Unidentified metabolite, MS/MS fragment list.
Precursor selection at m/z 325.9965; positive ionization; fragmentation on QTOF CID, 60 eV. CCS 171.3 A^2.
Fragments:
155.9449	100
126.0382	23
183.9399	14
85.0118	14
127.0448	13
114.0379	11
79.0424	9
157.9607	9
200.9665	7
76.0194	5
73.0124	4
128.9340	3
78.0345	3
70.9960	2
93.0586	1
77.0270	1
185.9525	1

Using [M+H]+, the arithmetic 325.9965 - 1.0073 gives 324.9892 Da for M.
The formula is C12H12BrN3OS (+2.4 ppm, RDBE 8).
Main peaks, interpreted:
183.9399 C6H3BrNO+, loss of C6H10N2S
157.9607 C5H5BrN+, loss of C7H8N2OS
155.9449 C5H3BrN+, loss of C7H10N2OS
127.0448 C6H9NS+, loss of C6H4BrN2O
126.0382 C6H8NS+, loss of C6H5BrN2O
114.0379 C5H8NS+, loss of C7H5BrN2O
79.0424 C5H5N+, loss of C7H8BrN2OS
Fragmentation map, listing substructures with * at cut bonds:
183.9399 *C(=O)c1cncc(Br)c1
157.9607 *c1cncc(Br)c1
155.9449 *c1cncc(Br)c1
127.0448 *Cc1sc(C)nc1C
Match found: C12H12BrN3OS / c1(CNC(=O)c2cncc(Br)c2)sc(C)nc1C
